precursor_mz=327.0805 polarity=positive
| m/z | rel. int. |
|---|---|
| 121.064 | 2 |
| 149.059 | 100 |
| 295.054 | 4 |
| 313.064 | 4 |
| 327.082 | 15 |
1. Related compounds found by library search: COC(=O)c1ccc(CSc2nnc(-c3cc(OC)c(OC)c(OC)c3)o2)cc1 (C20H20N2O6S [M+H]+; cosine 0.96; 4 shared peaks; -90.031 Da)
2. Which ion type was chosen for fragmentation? [M+H]+
3. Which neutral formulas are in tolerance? C17H14N2O3S (+2.2 ppm), C14H21ClF2S2 (-2.8 ppm), C12H15ClN6OS (+4.8 ppm); 45 CHNOPSFCl formulas within 5 ppm
4. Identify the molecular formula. C17H14N2O3S
5. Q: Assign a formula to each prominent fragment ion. 313.064 C16H13N2O3S+; 295.054 C16H11N2O2S+; 149.059 C9H9O2+
6. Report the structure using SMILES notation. COC(=O)c1ccc(CSc2nc(=O)c3ccccc3[nH]2)cc1
7. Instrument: Orbitrap ID-X
8. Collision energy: NCE 20%
